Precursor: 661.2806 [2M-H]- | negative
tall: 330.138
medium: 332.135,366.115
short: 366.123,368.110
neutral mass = 331.1451
formula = C18H22ClN3O
instrument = Bruker timsTOF Pro 2
collision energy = 20 eV
ccs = 253.9
